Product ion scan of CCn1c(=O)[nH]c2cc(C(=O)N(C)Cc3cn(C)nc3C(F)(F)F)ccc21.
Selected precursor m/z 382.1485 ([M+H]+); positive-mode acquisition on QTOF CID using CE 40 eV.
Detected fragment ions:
**Dominant, above 30% of base peak** 163.049 [C6H6F3N2+] 189.067 [C10H9N2O2+]
**Intermediate, 5-30%** 202.098
**Minor, below 5%** 161.036 [C8H5N2O2+] 161.072 285.115
CCS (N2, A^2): 188.7
